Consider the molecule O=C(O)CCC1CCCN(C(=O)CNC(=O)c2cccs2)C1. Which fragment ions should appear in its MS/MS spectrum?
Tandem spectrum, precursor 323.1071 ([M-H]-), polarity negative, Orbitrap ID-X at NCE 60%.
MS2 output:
41.998[22] [CNO-];56.980[4];82.996[100] [C4H3S-];90.034[2] [C6H4N-];94.996[5] [C5H3S-];99.019[5] [C3H3N2O2-];120.999[2] [C6H3NS-];122.006[12] [C6H4NS-];138.092[2] [C8H12NO-];156.102[71] [C8H14NO2-];165.996[9] [C7H4NO2S-];195.113[3] [C10H15N2O2-]
